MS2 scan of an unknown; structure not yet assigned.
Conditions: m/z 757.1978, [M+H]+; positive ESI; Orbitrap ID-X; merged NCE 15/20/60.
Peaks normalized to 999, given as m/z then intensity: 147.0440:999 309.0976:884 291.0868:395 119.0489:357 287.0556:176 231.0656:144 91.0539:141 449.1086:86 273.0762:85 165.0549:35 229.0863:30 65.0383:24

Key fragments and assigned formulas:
309.0976 C15H17O7+, 291.0868 C15H15O6+, 147.0440 C9H7O2+
What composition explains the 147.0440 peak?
C9H7O2+
To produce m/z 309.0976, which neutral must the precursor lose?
C21H20O11
Marker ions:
147.0440 = coumaroyl acylium, 91.0539 = benzyl/tropylium
Empirical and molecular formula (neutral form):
C36H36O18
Substructures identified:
ester, phenol, alcohol, glycoside, benzene ring
Proposed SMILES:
O=C(C=Cc1ccc(O)cc1)OC1C(Oc2c(-c3ccc(O)cc3)oc3cc(OC4OC(CO)C(O)C(O)C4O)cc(O)c3c2=O)OC(CO)C(O)C1O
Where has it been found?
Ononis vaginalis, Allium victorialis
